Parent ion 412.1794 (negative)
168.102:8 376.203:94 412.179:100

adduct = [M+Cl]-
neutral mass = 377.2103
formula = C23H27N3O2
neutral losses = ClH (hydrogen chloride) to 376.203
smiles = O=C(NC1CCCCCC1CO)C(c1ccccc1)n1cnc2ccccc21
instrument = Orbitrap ID-X
collision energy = NCE 15
